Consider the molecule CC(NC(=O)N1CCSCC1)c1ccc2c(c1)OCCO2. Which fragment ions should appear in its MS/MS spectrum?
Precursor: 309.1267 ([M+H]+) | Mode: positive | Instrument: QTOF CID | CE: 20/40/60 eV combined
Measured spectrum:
mass;rel. int.
91.0543;24
104.0528;8
107.0492;4
117.0697;2
119.0494;7
130.0326;12
147.0589;2
163.0759;100
173.0750;7
CCS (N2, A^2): 173.5
